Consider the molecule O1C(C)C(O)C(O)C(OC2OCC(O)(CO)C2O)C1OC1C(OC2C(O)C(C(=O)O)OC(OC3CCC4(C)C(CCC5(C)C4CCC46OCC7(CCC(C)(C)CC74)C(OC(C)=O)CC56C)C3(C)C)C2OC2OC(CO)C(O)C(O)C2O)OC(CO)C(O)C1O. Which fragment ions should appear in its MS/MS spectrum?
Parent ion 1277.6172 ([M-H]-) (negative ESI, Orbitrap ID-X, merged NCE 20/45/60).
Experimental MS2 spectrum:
71.014 [61]
73.029 [42]
95.013 [54]
99.008 [66]
101.024 [54]
113.024 [44]
115.040 [78]
131.035 [65]
143.035 [100]
145.050 [60]
205.071 [82]
337.111 [49]
